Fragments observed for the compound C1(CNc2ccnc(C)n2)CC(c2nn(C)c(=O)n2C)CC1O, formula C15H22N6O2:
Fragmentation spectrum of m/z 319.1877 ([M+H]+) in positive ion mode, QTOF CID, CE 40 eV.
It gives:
- abundant (above 30% of base peak): 110.0719 [C5H8N3+], 122.0717 [C6H8N3+], 192.1139 [C10H14N3O+]
- less abundant (5-30%): 77.0382 [C6H5+], 79.0543 [C6H7+], 93.0453 [C5H5N2+], 94.0656 [C6H8N+], 114.0668 [C4H8N3O+], 126.0671 [C5H8N3O+], 135.0919 [C8H11N2+], 164.0823 [C8H10N3O+], 177.0898, 301.1764 [C15H21N6O+], 319.1883 [C15H23N6O2+]
- low abundance (below 5%): 106.0646, 180.1127 [C9H14N3O+]
Ion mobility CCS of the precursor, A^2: 186.9
